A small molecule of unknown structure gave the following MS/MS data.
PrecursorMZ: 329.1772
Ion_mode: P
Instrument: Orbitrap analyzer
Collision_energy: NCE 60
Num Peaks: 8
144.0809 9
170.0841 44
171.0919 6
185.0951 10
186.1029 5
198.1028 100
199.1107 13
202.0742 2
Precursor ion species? [M+H]+. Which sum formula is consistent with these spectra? C21H20N4. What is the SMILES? c1ccc2c(CCNc3ccc(Nc4ccncc4)cc3)c[nH]c2c1. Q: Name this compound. Serdemetan.
